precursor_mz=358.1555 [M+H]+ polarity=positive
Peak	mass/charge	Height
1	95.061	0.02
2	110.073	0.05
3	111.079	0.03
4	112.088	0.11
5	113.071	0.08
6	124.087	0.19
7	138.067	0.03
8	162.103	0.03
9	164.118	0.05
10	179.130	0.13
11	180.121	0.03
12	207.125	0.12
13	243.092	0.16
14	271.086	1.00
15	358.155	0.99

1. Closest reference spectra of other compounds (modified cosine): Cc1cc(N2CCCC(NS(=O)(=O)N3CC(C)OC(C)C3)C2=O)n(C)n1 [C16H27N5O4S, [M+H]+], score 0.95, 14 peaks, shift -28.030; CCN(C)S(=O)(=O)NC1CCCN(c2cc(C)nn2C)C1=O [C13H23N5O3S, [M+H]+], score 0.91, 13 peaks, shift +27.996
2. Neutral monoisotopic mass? 357.1471
3. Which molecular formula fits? C14H23N5O4S
4. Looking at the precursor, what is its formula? C14H24N5O4S+
5. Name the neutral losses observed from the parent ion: C4H9NO (morpholine) to 271.086
6. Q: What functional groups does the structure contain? lactam, sulfonamide, morpholine, pyrazole
7. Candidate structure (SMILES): Cc1cc(N2CCCC(NS(=O)(=O)N3CCOCC3)C2=O)n(C)n1
8. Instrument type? Bruker timsTOF Pro 2
9. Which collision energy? 20/40/60 eV combined
10. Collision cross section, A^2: 181.9
